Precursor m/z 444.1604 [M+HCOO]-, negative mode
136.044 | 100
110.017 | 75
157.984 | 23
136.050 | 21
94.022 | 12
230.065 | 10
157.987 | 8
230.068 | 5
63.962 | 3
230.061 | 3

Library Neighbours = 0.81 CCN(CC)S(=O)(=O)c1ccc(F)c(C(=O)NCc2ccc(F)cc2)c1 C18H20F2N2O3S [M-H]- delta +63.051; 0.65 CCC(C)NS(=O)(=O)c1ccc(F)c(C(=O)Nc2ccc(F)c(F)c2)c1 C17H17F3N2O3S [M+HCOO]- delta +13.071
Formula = C18H26FN3O4S
Rdbe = 7
Smiles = CCN(CC)S(=O)(=O)c1ccc(F)c(C(=O)NCCC(=O)N2CCCC2)c1
Instrument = Bruker timsTOF Pro 2
Collision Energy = 60 eV
Ccs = 198.7
